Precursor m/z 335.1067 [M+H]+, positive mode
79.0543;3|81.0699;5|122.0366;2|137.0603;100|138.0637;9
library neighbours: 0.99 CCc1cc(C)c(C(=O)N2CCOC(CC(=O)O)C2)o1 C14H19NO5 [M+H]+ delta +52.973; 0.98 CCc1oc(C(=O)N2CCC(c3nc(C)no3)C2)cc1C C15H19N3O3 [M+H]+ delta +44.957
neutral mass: 334.0987
candidate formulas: C16H18N2O4S (+2.1 ppm), C16H18F4OS (-6.1 ppm), C9H18F3N4O4P (-7.0 ppm); 88 CHNOPSFCl formulas within 10 ppm
formula: C16H18N2O4S
groups: ester; amide; methoxy; furan; thiazole
smiles: c1(C(=O)OC)cnc(N(C(=O)c2cc(C)c(CC)o2)C2CC2)s1
instrument: Bruker timsTOF Pro 2
collision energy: 40 eV
ccs: 177.1
